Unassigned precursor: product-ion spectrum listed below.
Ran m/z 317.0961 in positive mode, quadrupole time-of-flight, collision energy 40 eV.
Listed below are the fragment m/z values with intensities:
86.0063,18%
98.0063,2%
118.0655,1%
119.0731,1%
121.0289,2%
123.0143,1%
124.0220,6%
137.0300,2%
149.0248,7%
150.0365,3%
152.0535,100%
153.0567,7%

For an [M+H]+ ion, the uncharged species has mass 317.0961 - 1.0073 = 316.0888 Da.
formula_candidates=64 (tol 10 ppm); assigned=C16H16N2O3S; error=+2.1 ppm; rdbe=10
How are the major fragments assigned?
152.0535 C8H10NS+, loss of C8H7NO3
150.0365 C8H8NS+, loss of C8H9NO3
149.0248 C8H5O3+, loss of C8H12N2S
124.0220 C6H6NS+, loss of C10H11NO3
86.0063 C3H4NS+, loss of C13H13NO3
Best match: O=C(O)c1cccc(C(=O)NC2(c3nccs3)CCCC2)c1 [C16H16N2O3S]
